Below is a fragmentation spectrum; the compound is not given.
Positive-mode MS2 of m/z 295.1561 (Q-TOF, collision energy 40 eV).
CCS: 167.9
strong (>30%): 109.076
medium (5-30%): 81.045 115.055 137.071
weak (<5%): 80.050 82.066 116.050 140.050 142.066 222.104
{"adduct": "[M+H]+", "formula": "C17H18N4O", "smiles": "CC(Cc1cnc[nH]1)C(=O)NC1(c2cccc(C#N)c2)CC1"}
